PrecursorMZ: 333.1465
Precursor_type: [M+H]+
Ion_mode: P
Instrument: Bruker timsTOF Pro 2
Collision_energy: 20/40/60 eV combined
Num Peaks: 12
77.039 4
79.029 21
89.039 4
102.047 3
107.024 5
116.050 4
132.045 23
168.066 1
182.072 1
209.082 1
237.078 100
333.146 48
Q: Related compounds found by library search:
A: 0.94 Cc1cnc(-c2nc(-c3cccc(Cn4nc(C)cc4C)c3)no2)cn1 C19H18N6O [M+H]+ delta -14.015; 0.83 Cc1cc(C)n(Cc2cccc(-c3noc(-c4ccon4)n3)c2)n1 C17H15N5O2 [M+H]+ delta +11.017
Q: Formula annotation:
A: C18H16N6O
Q: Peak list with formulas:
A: 237.078 C13H9N4O+, 89.039 C7H5+, 79.029 C4H3N2+, 77.039 C6H5+
Q: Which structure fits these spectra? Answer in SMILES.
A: Cc1cc(C)n(Cc2cccc(-c3noc(-c4cnccn4)n3)c2)n1
